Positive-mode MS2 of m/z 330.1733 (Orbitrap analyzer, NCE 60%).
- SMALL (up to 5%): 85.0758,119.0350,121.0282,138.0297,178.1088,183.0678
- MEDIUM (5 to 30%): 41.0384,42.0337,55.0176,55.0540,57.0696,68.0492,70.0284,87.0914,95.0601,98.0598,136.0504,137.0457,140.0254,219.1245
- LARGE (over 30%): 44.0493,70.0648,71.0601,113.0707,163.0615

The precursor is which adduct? [M+H]+
Elemental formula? C14H21F2N5O2
RDBE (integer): 6
Identify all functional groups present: lactam, urea, piperazine, pyrazole
Structure, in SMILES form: CC(C)Cn1ncc(NC(=O)N2CCNC(=O)C2C)c1C(F)F
